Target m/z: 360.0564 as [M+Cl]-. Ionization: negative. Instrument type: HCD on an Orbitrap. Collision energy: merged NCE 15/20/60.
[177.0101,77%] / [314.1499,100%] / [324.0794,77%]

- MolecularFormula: C19H16ClNO2
- Which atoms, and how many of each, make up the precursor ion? C19H16Cl2NO2-
- Which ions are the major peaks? 324.0794 C19H15ClNO2-
- SMILES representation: Cc1cccc(C)c1NC(=O)C1=Cc2cc(Cl)ccc2OC=C1
